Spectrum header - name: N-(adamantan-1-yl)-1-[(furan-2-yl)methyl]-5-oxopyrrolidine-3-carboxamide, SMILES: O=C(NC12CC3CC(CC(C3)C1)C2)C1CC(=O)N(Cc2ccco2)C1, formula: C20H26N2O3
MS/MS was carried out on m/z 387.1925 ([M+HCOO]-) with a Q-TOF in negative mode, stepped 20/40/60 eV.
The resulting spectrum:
Big peaks | 232.1333 [C14H18NO2-] 341.1863 [C20H25N2O3-]
Mid-size peaks | 131.0388 [C8H5NO-]
Ion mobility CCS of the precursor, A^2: 199.7
